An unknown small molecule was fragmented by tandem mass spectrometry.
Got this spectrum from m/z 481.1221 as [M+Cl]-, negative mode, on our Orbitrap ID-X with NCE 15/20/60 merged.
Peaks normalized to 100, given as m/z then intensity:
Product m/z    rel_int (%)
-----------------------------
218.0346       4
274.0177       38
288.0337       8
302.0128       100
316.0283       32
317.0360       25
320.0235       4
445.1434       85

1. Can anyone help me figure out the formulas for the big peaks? 445.1434 C22H23ClFN4O3-
2. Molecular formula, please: C22H24ClFN4O3
3. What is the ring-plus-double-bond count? 12
4. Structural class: Organoheterocyclic compounds > Diazanaphthalenes > Benzodiazines
5. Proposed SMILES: COc1cc2ncnc(Nc3ccc(F)c(Cl)c3)c2cc1OCCCN1CCOCC1
6. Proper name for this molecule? Gefitinib
